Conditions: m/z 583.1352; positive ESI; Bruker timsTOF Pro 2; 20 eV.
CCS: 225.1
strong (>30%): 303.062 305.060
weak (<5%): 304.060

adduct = [2M+Na]+
formula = C12H13ClN4O2
precursor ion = C24H26Cl2N8NaO4+
